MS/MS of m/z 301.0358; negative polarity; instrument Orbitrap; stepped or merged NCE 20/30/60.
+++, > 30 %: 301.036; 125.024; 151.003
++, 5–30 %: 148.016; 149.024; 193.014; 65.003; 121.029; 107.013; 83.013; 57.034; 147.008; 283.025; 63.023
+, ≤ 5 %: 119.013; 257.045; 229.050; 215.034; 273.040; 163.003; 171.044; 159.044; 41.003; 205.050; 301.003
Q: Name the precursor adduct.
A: [M-H]-
Q: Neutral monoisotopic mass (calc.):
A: 302.0427
Q: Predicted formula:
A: C15H10O7
Q: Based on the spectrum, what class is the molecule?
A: Phenylpropanoids and polyketides / Flavonoids
Q: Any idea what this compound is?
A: Viscidulin I
Q: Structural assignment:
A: c1c(O)cc(O)c2c(=O)c(O)c(-c3c(O)cccc3O)oc12
